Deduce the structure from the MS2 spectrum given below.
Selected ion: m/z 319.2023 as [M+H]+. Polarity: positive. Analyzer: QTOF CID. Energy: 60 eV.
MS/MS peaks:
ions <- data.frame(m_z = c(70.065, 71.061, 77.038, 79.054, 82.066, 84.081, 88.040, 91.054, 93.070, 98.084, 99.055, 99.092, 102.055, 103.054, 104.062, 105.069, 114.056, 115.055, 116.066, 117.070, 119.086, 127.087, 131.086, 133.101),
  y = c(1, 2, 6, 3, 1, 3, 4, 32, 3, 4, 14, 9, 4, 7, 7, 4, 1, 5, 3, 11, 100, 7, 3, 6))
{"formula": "C18H26N2O3", "name": "methyl 4-[3-(2,4-dimethylphenyl)propanoyl]-1,4-diazepane-1-carboxylate", "smiles": "COC(=O)N1CCCN(C(=O)CCc2ccc(C)cc2C)CC1"}
